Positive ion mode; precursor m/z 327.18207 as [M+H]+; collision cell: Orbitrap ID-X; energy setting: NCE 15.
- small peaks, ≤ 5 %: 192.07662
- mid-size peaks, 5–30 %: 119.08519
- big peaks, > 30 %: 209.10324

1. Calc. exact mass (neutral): 326.1743
2. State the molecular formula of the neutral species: C18H22N4O2
3. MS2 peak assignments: 209.10324 C9H13N4O2+; 192.07662 C9H10N3O2+; 119.08519 C9H11+
4. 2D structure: CN(C)C(=O)c1ccnc(NC(=O)NC(C)(C)c2ccccc2)c1
